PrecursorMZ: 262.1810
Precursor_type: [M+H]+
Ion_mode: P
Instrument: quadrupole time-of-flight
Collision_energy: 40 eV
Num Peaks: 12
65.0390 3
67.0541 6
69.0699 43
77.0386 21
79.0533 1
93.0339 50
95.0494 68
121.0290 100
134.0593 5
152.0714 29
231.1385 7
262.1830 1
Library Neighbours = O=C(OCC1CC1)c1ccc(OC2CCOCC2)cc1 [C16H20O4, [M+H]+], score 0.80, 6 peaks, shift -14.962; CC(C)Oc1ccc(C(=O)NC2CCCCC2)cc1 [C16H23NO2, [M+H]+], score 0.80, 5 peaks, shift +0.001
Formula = C16H23NO2
Diagnostic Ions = 77.0386 = phenyl
Smiles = CNC(=O)c1cccc(OCCCC2CCCC2)c1
